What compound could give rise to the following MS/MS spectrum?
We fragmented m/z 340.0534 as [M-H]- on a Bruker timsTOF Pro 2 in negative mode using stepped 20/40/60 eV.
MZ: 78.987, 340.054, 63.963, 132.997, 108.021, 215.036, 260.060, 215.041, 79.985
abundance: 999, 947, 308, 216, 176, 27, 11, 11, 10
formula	C14H16ClN3O3S
smiles	CS(=O)(=O)CCC(=O)Nc1cnn(Cc2ccc(Cl)cc2)c1
name	N-{1-[(4-chlorophenyl)methyl]-1H-pyrazol-4-yl}-3-methanesulfonylpropanamide
